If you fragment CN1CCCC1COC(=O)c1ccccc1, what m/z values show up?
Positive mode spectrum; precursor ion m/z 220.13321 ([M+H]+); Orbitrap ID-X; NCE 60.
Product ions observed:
[42.03379,0.19];
[44.04943,0.12];
[53.03848,0.02];
[55.05414,0.15];
[56.04937,0.14];
[67.05408,0.02];
[68.04932,0.02];
[70.06496,1.00];
[77.03842,0.06];
[83.07279,0.03];
[94.06501,0.02];
[95.04899,0.37];
[96.08065,0.13];
[98.09630,0.81];
[105.03338,0.57]
